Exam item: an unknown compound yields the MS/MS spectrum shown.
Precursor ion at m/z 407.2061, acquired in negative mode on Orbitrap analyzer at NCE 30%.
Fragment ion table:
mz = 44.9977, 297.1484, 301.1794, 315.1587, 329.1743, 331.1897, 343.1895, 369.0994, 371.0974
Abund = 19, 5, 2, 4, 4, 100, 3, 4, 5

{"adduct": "[M+HCOO]-", "formula": "C21H30O5", "smiles": "CC12CCC(=O)C=C1CCC1C2C(O)CC2(C)C1CCC2(O)C(=O)CO", "name": "hydrocortisone", "main_genus": "Homo"}
